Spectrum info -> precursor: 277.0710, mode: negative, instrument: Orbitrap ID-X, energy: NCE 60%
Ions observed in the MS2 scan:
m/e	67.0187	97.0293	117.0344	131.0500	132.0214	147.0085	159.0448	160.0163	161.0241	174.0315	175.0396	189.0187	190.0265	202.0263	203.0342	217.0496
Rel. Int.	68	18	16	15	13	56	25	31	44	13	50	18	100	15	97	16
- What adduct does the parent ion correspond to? [M-H]-
- Neutral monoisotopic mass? 278.0790
- State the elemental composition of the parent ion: C14H13O6-
- Which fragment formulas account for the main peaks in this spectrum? 203.0342 C11H7O4-; 190.0265 C10H6O4-; 175.0396 C10H7O3-; 161.0241 C9H5O3-; 160.0163 C9H4O3-
- Assign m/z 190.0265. C10H6O4-
- Which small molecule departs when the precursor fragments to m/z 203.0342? C3H6O2
- Molecular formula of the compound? C14H14O6
- Hydrogen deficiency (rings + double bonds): 8
- Name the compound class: Benzopyrans / 1-benzopyrans
- Substructures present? carboxylic acid, methoxy, benzene ring
- 2D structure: COc1cc(OC)c2c(=O)cc(CCC(=O)O)oc2c1
